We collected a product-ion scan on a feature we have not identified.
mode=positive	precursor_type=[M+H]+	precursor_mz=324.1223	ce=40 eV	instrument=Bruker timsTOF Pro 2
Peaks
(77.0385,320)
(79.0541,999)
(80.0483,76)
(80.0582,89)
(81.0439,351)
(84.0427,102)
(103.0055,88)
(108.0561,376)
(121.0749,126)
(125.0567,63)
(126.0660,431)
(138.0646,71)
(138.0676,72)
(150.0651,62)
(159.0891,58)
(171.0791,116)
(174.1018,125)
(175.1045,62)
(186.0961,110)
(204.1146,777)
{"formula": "C14H18ClN5O2", "smiles": "OCc1ccnc(NC2CC(Cn3cc(Cl)cn3)CC2O)n1"}
